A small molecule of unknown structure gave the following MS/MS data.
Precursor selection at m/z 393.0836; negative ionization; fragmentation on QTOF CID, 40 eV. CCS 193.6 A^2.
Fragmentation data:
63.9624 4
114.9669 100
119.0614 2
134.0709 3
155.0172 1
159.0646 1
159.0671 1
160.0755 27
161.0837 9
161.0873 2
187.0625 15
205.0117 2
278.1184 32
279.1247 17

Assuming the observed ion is [M-H]-, M is 393.0836 + 1.0073 = 394.0909 Da.
199 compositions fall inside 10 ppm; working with C17H16F2N4O3S (-0.6 ppm; RDBE 11).
Major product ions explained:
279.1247 C16H15N4O-, loss of CF2O2S
187.0625 C9H7N4O-, loss of C8H8F2O2S
161.0837 C8H9N4-, loss of C9H6F2O3S
114.9669 CHF2O2S-, loss of C16H14N4O
63.9624 O2S-, loss of C17H15F2N4O
Result: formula C17H16F2N4O3S, SMILES C(c1ccc(C(=O)Nc2ncnc3[nH]c(C)c(C)c23)cc1)S(=O)(=O)C(F)F
